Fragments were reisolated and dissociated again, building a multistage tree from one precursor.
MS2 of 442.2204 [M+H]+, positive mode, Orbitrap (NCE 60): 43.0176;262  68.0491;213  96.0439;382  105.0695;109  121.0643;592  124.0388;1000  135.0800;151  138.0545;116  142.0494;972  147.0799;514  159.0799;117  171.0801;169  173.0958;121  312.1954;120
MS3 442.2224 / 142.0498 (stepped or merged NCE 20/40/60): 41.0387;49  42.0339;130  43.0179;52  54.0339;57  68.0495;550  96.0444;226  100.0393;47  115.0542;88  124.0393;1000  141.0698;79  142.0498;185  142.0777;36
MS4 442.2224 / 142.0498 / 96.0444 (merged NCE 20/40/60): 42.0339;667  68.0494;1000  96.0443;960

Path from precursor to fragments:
C25H32NO6+, minus C19H24O3 gives C6H8NO3+, minus CH2O2 gives C5H6NO+
Give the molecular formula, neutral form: C25H31NO6. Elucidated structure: CC(=O)OCC(=O)C12N=C(C)OC1CC1C3CCC4=CC(=O)C=CC4(C)C3C(O)CC12C. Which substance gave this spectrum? Deflazacort.
